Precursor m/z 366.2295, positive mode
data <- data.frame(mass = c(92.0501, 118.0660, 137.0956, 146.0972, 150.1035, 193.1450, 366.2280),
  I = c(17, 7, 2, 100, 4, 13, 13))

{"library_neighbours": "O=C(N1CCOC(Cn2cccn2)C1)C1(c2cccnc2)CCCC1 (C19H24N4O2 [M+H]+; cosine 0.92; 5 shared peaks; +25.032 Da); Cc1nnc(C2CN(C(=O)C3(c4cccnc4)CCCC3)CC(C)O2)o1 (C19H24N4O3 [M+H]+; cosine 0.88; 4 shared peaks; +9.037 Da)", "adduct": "[M+H]+", "neutral_mass": "365.2216", "formula": "C21H27N5O", "smiles": "Cc1cc(N2CCN(C(=O)C3(c4cccnc4)CCCC3)CC2)nc(C)n1", "instrument": "Bruker timsTOF Pro 2", "collision_energy": "40 eV", "ccs": "183.1"}
